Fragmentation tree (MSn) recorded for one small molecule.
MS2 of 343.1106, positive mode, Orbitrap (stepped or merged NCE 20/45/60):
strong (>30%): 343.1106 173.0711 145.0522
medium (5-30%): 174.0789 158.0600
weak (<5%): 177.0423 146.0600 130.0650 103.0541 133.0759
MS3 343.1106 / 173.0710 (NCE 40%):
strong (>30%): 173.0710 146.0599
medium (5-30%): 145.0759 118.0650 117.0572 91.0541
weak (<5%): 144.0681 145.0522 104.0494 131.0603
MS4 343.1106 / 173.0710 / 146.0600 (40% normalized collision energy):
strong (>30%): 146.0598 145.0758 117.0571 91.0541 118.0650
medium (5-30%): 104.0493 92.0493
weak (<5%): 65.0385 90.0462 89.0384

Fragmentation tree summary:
C18H19N2O3S+, minus C8H10O2S gives C10H9N2O+, minus CHN gives C9H8NO+
1. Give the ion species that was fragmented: [M+H]+
2. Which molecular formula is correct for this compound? C18H18N2O3S
3. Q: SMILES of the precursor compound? Cc1ccc(S(=O)(=O)NCc2cncc(-c3ccco3)c2)cc1C
